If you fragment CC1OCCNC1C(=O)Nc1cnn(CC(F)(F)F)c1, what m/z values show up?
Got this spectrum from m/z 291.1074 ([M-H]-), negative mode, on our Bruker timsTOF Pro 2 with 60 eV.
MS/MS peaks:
66.0356 5
81.0339 11 C5H5O-
94.0407 2 C4H4N3-
97.0196 7
97.0215 4
108.0202 100 C4H2N3O-
122.0136 5
125.0162 3
175.0632 4
